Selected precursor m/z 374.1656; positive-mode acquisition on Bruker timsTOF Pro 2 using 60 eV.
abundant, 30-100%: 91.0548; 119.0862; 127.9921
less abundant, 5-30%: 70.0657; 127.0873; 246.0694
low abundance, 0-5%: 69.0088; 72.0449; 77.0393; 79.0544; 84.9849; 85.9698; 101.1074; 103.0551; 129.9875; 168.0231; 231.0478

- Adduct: [M+H]+
- what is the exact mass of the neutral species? 373.1572
- Precursor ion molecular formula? C18H24N5O2S+
- What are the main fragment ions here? 246.0694 C12H12N3OS+, 127.9921 C3H2N3OS+, 127.0873 C6H11N2O+, 119.0862 C9H11+, 70.0657 C4H8N+
- The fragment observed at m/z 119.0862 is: C9H11+
- If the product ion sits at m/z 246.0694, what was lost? C6H12N2O
- Predicted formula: C18H23N5O2S
- What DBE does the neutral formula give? 10
- Which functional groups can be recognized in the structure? lactam; urea; benzene ring
- Annotated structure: CN1CCCN(C(=O)Nc2nnc(C(C)(C)c3ccccc3)s2)CC1=O
